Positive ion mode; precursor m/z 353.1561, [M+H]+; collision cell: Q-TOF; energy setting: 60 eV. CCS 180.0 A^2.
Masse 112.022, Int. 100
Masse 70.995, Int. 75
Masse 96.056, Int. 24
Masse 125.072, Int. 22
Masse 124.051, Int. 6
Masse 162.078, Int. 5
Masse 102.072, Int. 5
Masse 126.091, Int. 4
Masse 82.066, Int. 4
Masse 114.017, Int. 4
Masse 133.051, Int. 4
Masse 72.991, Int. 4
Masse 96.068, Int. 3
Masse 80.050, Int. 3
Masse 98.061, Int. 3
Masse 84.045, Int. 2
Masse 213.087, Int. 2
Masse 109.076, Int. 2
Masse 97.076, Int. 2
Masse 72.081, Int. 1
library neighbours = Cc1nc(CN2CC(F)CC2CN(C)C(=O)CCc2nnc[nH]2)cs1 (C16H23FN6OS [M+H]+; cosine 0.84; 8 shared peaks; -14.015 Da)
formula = C15H21FN6OS
fragments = 125.072 C6H9N2O+, 124.051 C5H6N3O+, 112.022 C5H6NS+, 102.072 C5H9FN+, 96.056 C4H6N3+
smiles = Cc1nc(CN2CC(F)CC2CNC(=O)CCc2nnc[nH]2)cs1
